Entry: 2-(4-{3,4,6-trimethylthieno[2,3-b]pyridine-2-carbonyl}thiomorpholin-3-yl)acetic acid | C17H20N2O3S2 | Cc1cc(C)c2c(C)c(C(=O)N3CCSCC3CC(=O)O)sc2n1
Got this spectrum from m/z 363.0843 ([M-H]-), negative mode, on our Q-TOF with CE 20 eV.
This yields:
{73.011, 45},{176.052, 11},{176.057, 9},{177.056, 14},{259.091, 100},{319.083, 8},{319.094, 59},{363.082, 71}
CCS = 193.2
